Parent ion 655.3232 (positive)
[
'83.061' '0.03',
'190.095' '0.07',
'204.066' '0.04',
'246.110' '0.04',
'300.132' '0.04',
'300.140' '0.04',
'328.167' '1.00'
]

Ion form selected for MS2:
[2M+H]+
exact_mass_neutral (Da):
327.1583
What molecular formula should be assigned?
C18H21N3O3
Structural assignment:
Cc1nccn1CC(=O)N1CCCC1c1cccc2c1OCCO2
So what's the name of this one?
1-[2-(2,3-dihydro-1,4-benzodioxin-5-yl)pyrrolidin-1-yl]-2-(2-methyl-1H-imidazol-1-yl)ethan-1-one
Which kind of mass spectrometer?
Bruker timsTOF Pro 2
Which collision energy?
60 eV
CCS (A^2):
266.6
